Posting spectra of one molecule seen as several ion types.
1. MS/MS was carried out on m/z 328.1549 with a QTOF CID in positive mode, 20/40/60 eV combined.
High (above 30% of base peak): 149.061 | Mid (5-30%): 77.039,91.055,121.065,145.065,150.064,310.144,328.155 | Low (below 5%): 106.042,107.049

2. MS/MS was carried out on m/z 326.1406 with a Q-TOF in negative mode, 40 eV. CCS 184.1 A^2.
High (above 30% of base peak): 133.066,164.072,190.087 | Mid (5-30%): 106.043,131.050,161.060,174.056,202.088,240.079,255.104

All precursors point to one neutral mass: 327.1476 from 328.1549 as [M+H]+, 327.1479 from 326.1406 as [M-H]-.
Formula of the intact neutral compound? C19H21NO4. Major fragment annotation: from the [M-H]- precursor, 190.087 C11H12NO2-, 164.072 C9H10NO2-, 133.066 C9H9O-, 131.050 C9H7O-, 106.043 C7H6O-. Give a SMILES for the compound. COc1cc(C(=O)NC2(CO)COc3ccccc3C2)ccc1C.
